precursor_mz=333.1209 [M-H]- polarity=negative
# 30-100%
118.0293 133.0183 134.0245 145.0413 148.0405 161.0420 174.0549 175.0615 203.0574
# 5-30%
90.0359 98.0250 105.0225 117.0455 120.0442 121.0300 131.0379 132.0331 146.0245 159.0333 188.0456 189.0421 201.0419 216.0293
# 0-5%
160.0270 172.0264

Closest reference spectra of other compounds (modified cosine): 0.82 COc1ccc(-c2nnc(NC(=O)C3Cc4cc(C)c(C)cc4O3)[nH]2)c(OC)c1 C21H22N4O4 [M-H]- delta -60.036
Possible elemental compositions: C15H18N4O5 (+1.4 ppm), C13H20F2N4O2S (+2.0 ppm), C14H22O9 (+5.4 ppm), C20H21ClF2 (-5.4 ppm); 63 CHNOPSFCl formulas within 10 ppm
Neutral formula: C15H18N4O5
Peak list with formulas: 203.0574 C9H7N4O2-; 201.0419 C9H5N4O2-; 188.0456 C9H6N3O2-; 121.0300 C7H5O2-; 105.0225 C4HN4-; 98.0250 C4H4NO2-
RDBE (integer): 9
So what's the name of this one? methyl 3-{[5-(2,4-dimethoxyphenyl)-4H-1,2,4-triazol-3-yl]carbamoyl}propanoate
Can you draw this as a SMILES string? C(CC(=O)OC)C(=O)Nc1nnc(-c2ccc(OC)cc2OC)[nH]1
MS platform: Bruker timsTOF Pro 2
Which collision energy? 60 eV
Collision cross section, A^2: 183.1
